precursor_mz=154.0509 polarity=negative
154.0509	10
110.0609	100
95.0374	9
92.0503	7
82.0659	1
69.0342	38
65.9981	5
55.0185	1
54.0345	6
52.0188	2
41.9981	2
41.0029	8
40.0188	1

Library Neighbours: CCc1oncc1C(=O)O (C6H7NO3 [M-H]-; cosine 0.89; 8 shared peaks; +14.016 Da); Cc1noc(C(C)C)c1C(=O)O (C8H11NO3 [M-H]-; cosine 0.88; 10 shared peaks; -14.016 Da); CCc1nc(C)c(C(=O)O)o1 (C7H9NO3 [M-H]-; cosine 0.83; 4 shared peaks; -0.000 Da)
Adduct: [M-H]-
Neutral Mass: 155.0582
Formula: C7H9NO3
Fragments: 110.0609 C6H8NO-; 95.0374 C5H5NO-; 92.0503 C6H6N-; 65.9981 C3NO-; 54.0345 C3H4N-
Neutral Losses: CO2 (carbon dioxide) to 110.0609
Smiles: CCc1onc(C)c1C(=O)O
Instrument: Orbitrap ID-X
Collision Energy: NCE 20
